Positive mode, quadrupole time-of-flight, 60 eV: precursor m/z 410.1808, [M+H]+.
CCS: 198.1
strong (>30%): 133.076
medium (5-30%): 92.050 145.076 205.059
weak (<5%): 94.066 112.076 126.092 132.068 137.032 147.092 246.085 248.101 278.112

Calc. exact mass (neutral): 409.1726. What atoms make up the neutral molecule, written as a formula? C19H22F3N5O2. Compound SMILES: COC1(c2nc(CC(F)(F)F)no2)CCN(Cc2cnc3ccc(C)cn23)CC1.
